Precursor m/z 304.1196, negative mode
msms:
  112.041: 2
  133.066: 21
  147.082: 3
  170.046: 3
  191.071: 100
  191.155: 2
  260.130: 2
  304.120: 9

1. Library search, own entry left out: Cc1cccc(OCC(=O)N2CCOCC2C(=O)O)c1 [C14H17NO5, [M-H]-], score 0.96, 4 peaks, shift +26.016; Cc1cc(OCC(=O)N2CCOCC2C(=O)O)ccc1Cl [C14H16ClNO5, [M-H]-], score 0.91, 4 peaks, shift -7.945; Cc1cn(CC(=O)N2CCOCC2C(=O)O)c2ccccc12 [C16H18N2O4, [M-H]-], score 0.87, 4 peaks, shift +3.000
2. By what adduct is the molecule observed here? [M-H]-
3. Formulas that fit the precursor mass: C11H22F3NO3S (-1.2 ppm), C16H19NO5 (+1.8 ppm), C11H20ClF4N3 (-4.3 ppm); 29 CHNOPSFCl formulas within 10 ppm
4. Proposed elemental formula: C16H19NO5
5. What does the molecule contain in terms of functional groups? carboxylic acid; amide; benzene ring; morpholine
6. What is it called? 4-[2-(2,3-dihydro-1H-inden-5-yloxy)acetyl]morpholine-3-carboxylic acid
7. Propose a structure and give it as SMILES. O=C(O)C1COCCN1C(=O)COc1ccc2c(c1)CCC2
8. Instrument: Bruker timsTOF Pro 2
9. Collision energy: 20 eV
10. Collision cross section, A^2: 177.0
